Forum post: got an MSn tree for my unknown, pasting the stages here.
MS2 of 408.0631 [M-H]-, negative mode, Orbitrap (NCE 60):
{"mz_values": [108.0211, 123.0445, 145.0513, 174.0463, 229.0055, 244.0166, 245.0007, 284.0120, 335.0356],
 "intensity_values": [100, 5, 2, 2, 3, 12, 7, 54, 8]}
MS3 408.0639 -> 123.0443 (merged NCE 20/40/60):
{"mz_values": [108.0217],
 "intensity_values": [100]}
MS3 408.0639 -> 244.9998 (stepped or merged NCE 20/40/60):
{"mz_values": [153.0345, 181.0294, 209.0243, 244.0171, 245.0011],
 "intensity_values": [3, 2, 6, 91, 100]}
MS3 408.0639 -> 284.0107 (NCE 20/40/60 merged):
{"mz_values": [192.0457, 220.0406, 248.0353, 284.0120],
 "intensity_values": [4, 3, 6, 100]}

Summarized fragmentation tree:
C22H15ClNO5- -(C15H8ClNO3)-> C7H7O2-
C22H15ClNO5- -(C7H8O2)-> C15H7ClNO3-
Elemental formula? C22H16ClNO5. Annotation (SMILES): COc1ccc(OCC(=O)Nc2ccc3c(=O)c4cccc(Cl)c4oc3c2)cc1.
